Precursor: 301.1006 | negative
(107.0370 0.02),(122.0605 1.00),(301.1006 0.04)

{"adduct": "[M-H]-", "candidate_formulas": "C16H18N2O2S (-3.4 ppm), C7H17F2N6O3P (+3.6 ppm), C8H20ClFN6OS (-4.3 ppm); 24 CHNOPSFCl formulas within 5 ppm", "formula": "C16H18N2O2S", "fragments": "122.0605 C7H8NO-", "groups": "methoxy; urea; benzene ring; thiophene", "smiles": "COc1cccc(NC(=O)NCC2(c3cccs3)CC2)c1", "instrument": "Orbitrap ID-X", "collision_energy": "NCE 20"}
